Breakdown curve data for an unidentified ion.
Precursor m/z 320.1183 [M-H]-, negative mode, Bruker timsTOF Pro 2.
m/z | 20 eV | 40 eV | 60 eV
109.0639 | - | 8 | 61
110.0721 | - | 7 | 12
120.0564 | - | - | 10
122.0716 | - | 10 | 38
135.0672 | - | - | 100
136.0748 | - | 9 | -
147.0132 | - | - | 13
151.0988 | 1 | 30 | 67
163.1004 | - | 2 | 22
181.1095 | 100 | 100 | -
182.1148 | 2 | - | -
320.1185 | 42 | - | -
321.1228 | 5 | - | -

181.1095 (C8H13N4O-) rules the low-energy spectrum, and 135.0672 (C6H7N4-) rules the high-energy one.
{"formula": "C14H19N5O2S", "smiles": "CCc1n[nH]c(C2CN(C(=O)CCc3cscn3)CCO2)n1"}
